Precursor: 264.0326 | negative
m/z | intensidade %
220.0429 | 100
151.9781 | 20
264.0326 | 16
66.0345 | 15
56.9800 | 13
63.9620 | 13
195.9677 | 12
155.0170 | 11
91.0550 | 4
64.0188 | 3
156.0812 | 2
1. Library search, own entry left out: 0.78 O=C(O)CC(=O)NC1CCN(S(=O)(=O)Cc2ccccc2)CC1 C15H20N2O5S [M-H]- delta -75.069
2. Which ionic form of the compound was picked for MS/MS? [M-H]-
3. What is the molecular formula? C12H11NO4S
4. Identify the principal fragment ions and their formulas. 220.0429 C11H10NO2S-; 155.0170 C7H7O2S-; 91.0550 C7H7-; 66.0345 C4H4N-; 63.9620 O2S-
5. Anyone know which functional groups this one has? carboxylic acid; benzene ring
6. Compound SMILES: Cc1ccc(S(=O)(=O)n2ccc(C(=O)O)c2)cc1
7. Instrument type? Orbitrap ID-X
8. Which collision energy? stepped or merged NCE 15/20/60
